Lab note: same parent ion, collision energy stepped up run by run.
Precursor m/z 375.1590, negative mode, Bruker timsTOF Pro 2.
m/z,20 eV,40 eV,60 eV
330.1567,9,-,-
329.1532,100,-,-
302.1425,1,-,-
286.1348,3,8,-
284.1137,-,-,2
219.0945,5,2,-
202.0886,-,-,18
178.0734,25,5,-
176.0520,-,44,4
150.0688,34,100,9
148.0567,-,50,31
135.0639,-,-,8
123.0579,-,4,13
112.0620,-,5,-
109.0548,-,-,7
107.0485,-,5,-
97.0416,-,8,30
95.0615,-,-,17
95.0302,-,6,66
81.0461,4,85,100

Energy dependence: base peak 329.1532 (C16H18FN6O-) at low CE -> 81.0461 (C4H5N2-) at high CE.
Name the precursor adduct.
[M+HCOO]-
Q: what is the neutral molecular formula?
C16H19FN6O
In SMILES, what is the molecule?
CC(NC(=O)NC1CC1c1ccc(F)cc1)c1nnnn1C1CC1
